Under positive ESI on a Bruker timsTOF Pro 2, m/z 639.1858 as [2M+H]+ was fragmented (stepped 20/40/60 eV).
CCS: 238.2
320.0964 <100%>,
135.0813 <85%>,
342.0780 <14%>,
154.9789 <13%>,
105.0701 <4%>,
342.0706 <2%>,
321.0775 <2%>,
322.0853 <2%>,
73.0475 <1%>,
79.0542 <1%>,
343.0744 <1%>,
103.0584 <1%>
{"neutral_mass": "319.0878", "formula": "C16H17NO4S", "smiles": "COc1ccccc1CCN(C)C(=O)c1ccc(C(=O)O)s1"}
